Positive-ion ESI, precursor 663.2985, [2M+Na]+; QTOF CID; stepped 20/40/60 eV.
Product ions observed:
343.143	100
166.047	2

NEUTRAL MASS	320.1536
PRECURSOR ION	C34H42F2N4NaO6+
FRAGMENTS	343.143 C17H21FN2NaO3+
FORMULA	C17H21FN2O3
GROUPS	ester; methoxy; urea; benzene ring; aryl fluoride
SMILES	COC(=O)CCCNC(=O)N1CC=C(c2ccc(F)cc2)CC1
